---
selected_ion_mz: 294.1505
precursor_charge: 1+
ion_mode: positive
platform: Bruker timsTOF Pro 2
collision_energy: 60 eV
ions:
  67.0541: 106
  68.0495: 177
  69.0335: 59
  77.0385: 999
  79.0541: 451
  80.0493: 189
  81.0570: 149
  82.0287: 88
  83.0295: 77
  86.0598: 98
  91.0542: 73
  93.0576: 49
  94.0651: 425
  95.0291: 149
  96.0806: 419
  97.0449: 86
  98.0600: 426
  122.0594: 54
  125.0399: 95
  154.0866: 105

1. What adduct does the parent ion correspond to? [M+H]+
2. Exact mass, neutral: 293.1427
3. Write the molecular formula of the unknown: C16H20FNO3
4. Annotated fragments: 98.0600 C5H8NO+; 96.0806 C6H10N+; 95.0291 C6H4F+; 94.0651 C6H8N+; 80.0493 C5H6N+; 79.0541 C6H7+; 77.0385 C6H5+; 68.0495 C4H6N+
5. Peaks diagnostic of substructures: 77.0385 = phenyl
6. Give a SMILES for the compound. O=C(CCCOc1ccccc1F)N1CC(O)C2(CC2)C1
7. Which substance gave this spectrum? 4-(2-fluorophenoxy)-1-{7-hydroxy-5-azaspiro[2.4]heptan-5-yl}butan-1-one
